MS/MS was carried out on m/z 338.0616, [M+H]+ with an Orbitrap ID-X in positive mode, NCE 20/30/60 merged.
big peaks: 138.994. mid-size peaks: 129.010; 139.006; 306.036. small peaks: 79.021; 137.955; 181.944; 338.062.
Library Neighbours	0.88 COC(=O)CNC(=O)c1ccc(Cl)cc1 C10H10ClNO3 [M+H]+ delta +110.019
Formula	C16H16ClNO3S
Fragments	306.036 C15H13ClNO2S+, 138.994 C7H4ClO+
Neutral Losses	CH4O (methanol) to 306.036
Rdbe	9
Smiles	N(C(=O)c1ccc(Cl)cc1)c1sc(C)c(CC)c1C(=O)OC
